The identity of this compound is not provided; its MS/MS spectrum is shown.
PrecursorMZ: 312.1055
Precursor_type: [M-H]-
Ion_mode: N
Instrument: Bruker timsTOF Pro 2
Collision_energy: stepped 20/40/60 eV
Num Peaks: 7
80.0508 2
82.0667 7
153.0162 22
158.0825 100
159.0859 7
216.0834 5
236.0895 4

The [M-H]- assignment implies a neutral mass of 312.1055 + 1.0073 = 313.1128 Da.
40 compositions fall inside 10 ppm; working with C15H17F2NO4 (+0.7 ppm; RDBE 7).
Explained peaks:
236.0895 C13H12F2NO-, loss of C2H4O3
216.0834 C13H11FNO-, loss of C2H5FO3
158.0825 C7H12NO3-, loss of C8H4F2O
153.0162 C8H3F2O-, loss of C7H13NO3
82.0667 C5H8N-, loss of C10H8F2O4
Bond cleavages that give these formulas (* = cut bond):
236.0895 *CC1(*)CCCN1C(=O)Cc1c(F)cccc1F
158.0825 *N1CCCC1(COC)C(=O)O
153.0162 *C(=O)Cc1c(F)cccc1F
The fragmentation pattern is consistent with COCC1(C(=O)O)CCCN1C(=O)Cc1c(F)cccc1F, formula C15H17F2NO4.
